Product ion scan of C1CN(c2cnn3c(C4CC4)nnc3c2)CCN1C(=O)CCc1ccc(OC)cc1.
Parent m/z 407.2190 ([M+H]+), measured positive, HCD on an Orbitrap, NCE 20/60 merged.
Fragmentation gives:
70.0648	7	C4H8N+
121.0646	49	C8H9O+
175.0980	3
188.0931	12	C9H10N5+
202.1088	11	C10H12N5+
218.1403	11	C11H16N5+
245.1512	6	C12H17N6+
407.2187	100	C22H27N6O2+
